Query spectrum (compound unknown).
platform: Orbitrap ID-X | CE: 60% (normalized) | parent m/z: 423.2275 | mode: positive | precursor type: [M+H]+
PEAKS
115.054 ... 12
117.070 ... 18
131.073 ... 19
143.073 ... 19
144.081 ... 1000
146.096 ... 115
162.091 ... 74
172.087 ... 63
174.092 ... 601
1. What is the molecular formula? C25H30N2O4
2. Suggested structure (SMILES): CCOC1CCN(Cc2c(OC)cc(C)c3[nH]ccc23)C(c2ccc(C(=O)O)cc2)C1
3. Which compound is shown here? Iptacopan
